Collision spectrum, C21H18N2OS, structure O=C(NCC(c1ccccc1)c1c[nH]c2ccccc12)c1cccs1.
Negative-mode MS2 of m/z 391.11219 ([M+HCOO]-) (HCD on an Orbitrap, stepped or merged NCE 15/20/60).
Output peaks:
41.99793=0.28 44.99756=0.14 82.99528=0.09 126.00088=0.04 220.07535=0.02 345.10495=1.00
